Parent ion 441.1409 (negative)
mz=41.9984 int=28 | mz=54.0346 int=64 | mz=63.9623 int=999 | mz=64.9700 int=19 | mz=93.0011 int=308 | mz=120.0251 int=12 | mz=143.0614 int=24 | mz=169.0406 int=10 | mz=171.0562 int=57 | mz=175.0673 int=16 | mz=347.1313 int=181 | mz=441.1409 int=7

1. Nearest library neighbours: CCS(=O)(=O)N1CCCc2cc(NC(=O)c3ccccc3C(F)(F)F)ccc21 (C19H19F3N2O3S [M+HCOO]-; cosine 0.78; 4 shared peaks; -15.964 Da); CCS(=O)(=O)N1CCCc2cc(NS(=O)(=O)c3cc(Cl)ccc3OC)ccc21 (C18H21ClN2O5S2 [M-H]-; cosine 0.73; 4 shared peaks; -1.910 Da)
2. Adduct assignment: [M-H]-
3. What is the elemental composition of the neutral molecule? C22H23FN4O3S
4. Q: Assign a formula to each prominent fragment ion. 347.1313 C20H16FN4O-; 171.0562 C10H7N2O-; 93.0011 C2H5O2S-; 63.9623 O2S-; 54.0346 C3H4N-
5. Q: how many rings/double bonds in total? 13
6. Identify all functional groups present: amide; aniline nitrogen; sulfonamide; benzene ring; pyrazole; aryl fluoride
7. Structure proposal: CCS(=O)(=O)N1CCCc2cc(NC(=O)c3cc(-c4ccc(F)cc4)nn3C)ccc21
8. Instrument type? Orbitrap ID-X, MSn scans merged into one pseudo-MS2
9. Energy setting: merged NCE 20/30/40/60
